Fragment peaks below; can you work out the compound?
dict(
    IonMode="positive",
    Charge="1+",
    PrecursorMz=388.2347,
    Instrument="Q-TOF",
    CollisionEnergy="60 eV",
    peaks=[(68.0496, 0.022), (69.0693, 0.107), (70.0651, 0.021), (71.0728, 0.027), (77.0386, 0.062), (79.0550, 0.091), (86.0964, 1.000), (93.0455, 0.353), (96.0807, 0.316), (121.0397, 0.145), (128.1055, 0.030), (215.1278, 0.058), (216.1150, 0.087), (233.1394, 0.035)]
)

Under [M+H]+, neutral M equals 388.2347 - 1.0073 = 387.2274 Da.
Within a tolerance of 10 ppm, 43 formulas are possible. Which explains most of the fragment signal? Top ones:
C20H29N5O3 +1.0 ppm, 100%
C17H30FN5O4 -2.0 ppm, 99%
C18H34N3O4P -3.3 ppm, 100%
Parsimony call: C20H29N5O3 (+1.0 ppm, RDBE 9) beats C18H34N3O4P, which covers the fragments equally but needs more heteroatom kinds.
Main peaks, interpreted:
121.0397 C6H5N2O+, loss of C14H25N3O2
96.0807 C6H10N+, loss of C14H20N4O3
93.0455 C5H5N2+, loss of C15H25N3O3
86.0964 C5H12N+, loss of C15H18N4O3
69.0693 C5H9+, loss of C15H21N5O3
Parts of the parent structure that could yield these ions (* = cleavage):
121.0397 *C(=O)c1cnc(C)cn1
93.0455 *c1cnc(C)cn1
86.0964 *NC(*)C(C)(C)C
69.0693 *C(*)C(C)(C)C
Formula C20H29N5O3 - structure CC(=O)NC(C(=O)N1CC2CCC1CN2C(=O)c1cnc(C)cn1)C(C)(C)C.
